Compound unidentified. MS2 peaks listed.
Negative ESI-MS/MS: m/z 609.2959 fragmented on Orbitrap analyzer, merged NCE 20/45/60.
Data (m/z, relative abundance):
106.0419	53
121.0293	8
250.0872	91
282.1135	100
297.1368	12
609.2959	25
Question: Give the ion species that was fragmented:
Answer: [M-H]-
Question: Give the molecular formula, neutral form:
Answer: C37H42N2O6
Question: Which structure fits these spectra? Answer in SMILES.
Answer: CN1CCc2cc(OC)c(Oc3cc(CC4c5cc(OC)c(OC)cc5CCN4C)ccc3O)cc2C1Cc1ccc(O)cc1
Question: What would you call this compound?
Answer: Liensinine
Question: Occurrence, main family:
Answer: Nelumbonaceae
